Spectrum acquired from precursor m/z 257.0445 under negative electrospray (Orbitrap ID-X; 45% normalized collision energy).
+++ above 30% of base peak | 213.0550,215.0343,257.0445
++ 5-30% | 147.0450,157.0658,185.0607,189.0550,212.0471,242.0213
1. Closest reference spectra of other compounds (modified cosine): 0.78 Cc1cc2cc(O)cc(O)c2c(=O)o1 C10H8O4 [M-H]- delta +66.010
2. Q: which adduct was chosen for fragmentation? [M-H]-
3. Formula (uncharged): C14H10O5
4. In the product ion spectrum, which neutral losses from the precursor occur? CH3 (a methyl radical) to 242.0213
5. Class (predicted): Coumarins and derivatives
6. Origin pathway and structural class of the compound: Shikimates and Phenylpropanoids; Coumarins
7. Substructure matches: phenol; benzene ring
8. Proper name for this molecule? Alternariol
9. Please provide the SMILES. Cc1cc(O)cc2oc(=O)c3c(O)cc(O)cc3c12
10. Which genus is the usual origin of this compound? Alternaria
